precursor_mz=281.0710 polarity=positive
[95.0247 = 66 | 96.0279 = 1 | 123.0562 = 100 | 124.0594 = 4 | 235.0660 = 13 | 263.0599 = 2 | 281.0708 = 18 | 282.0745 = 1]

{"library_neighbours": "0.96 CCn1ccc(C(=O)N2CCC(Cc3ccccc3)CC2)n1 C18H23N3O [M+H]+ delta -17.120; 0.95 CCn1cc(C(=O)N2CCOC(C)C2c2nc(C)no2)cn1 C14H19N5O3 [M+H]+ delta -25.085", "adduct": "[M+H]+", "candidate_formulas": "C12H18Cl2O3 (+1.5 ppm), C11H12N4O3S (+2.5 ppm), C18H13ClO (-6.3 ppm), C5H15Cl2FN6O2 (+7.0 ppm); 42 CHNOPSFCl formulas within 10 ppm", "formula": "C11H12N4O3S", "fragments": "235.0660 C10H11N4OS+, 123.0562 C6H7N2O+, 95.0247 C4H3N2O+", "groups": "carboxylic acid, amide, pyrazole, thiazole", "smiles": "CCn1cc(C(=O)Nc2nc(CC(=O)O)cs2)cn1", "instrument": "Bruker timsTOF Pro 2", "collision_energy": "stepped 20/40/60 eV", "ccs": "164.6"}
